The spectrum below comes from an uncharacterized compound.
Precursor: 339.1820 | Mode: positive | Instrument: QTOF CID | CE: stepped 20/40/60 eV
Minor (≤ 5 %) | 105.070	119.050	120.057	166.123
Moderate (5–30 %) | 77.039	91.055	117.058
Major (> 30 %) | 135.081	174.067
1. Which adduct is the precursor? [M+H]+
2. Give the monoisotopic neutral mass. 338.1743
3. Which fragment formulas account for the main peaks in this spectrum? 174.067 C9H8N3O+; 135.081 C9H11O+; 91.055 C7H7+
4. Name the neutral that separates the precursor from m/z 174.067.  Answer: C10H15NO
5. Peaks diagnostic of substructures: 91.055 = benzyl/tropylium, 77.039 = phenyl
6. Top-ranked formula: C19H22N4O2
7. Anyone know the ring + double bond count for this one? 11
8. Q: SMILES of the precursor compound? COc1ccc(CN(C)Cc2c(O)nnn2-c2ccccc2)cc1C
